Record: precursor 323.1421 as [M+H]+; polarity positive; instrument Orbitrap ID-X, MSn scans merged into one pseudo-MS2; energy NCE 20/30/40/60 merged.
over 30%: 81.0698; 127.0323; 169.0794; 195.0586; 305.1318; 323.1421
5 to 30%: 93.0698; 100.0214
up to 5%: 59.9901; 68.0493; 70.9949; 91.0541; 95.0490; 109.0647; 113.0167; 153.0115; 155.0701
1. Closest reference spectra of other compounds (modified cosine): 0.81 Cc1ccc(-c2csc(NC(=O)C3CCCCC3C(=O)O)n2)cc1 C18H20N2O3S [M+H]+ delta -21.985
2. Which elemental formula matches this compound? C16H22N2O3S
3. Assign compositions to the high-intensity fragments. 305.1318 C16H21N2O2S+; 195.0586 C9H11N2OS+; 169.0794 C8H13N2S+
4. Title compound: 2-[(6-methyl-4,5,6,7-tetrahydro-1,3-benzothiazol-2-yl)carbamoyl]cyclohexanecarboxylic acid
5. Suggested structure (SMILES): CC1CCc2nc(NC(=O)C3CCCCC3C(=O)O)sc2C1
